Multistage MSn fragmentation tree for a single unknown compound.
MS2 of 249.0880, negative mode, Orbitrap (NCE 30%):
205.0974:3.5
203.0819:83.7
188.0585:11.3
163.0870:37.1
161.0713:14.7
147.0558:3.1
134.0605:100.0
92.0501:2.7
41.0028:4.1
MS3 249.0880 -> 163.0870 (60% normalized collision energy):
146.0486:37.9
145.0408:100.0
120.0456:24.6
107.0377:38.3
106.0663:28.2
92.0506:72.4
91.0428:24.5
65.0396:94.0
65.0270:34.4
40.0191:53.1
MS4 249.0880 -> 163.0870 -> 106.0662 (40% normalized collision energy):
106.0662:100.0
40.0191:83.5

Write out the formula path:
C12H13N2O4- -(C3H2O3)-> C9H11N2O- -(C2H3NO)-> C7H8N-
Adduct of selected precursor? [M-H]-
Identify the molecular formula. C12H14N2O4
Putative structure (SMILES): CN(CC(=O)O)C(=O)c1ccc(NC(C)=O)cc1
